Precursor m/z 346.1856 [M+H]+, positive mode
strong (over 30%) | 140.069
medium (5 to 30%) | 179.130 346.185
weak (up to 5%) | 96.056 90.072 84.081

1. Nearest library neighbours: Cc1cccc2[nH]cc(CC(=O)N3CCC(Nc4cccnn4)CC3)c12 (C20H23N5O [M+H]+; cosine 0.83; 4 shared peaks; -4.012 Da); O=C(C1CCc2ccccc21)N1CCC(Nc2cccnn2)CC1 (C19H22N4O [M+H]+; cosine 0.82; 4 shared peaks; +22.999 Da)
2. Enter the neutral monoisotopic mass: 345.1776
3. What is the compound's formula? C15H22F3N5O
4. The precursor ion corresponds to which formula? C15H23F3N5O+
5. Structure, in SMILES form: CC(C(=O)N1CCC(Nc2cccnn2)CC1)N(C)CC(F)(F)F
6. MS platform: Bruker timsTOF Pro 2
7. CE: stepped 20/40/60 eV
8. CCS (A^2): 167.6
